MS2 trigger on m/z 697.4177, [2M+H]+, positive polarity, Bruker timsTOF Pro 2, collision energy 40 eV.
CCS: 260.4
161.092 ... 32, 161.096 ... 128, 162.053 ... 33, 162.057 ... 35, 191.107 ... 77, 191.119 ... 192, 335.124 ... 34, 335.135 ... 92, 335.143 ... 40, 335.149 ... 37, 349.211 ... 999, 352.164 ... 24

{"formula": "C19H28N2O4", "fragments": "349.211 C19H29N2O4+, 161.096 C11H13O+, 161.092 C6H13N2O3+", "smiles": "CN(CC(=O)O)CC1CN(C(=O)c2ccccc2C(C)(C)C)CCO1"}
